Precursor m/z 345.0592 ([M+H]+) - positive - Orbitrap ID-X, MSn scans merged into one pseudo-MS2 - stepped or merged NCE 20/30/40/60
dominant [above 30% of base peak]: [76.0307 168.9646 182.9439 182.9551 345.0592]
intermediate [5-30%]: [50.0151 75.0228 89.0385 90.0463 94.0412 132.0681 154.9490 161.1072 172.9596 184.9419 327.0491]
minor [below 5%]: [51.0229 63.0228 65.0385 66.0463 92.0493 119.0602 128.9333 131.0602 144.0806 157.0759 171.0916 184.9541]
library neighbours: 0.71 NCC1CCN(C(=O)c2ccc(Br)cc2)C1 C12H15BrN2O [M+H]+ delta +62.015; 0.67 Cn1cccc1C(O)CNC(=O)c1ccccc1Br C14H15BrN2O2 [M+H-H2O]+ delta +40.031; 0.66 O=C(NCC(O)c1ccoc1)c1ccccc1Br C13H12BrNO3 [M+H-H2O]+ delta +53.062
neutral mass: 344.0524
formula: C17H17BrN2O
precursor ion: C17H18BrN2O+
fragments: 327.0491 C17H16BrN2+, 182.9439 C7H4BrO+, 161.1072 C10H13N2+, 154.9490 C6H4Br+, 90.0463 C7H6+, 89.0385 C7H5+, 76.0307 C6H4+, 75.0228 C6H3+
smiles: O=C(Nc1ccccc1N1CCCC1)c1ccccc1Br
